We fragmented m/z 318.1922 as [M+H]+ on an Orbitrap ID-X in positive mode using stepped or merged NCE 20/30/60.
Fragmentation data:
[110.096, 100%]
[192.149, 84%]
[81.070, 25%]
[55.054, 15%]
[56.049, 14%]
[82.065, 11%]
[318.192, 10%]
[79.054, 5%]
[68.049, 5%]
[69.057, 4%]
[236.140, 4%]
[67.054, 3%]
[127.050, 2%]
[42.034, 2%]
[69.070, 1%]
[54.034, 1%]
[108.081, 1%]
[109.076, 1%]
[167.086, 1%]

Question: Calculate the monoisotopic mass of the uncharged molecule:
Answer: 317.1852
Question: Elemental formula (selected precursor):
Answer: C16H24N5O2+
Question: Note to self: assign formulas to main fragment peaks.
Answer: 192.149 C11H18N3+, 110.096 C7H12N+, 81.070 C6H9+
Question: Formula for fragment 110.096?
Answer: C7H12N+
Question: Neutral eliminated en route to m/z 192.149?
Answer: C5H6N2O2
Question: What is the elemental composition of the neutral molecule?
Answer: C16H23N5O2
Question: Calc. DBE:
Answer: 8
Question: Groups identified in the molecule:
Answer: methoxy; tertiary amine; piperidine; pyrazole; pyrimidine
Question: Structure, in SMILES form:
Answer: COc1cnc(OC2CCN(CCn3cc(C)cn3)CC2)nc1
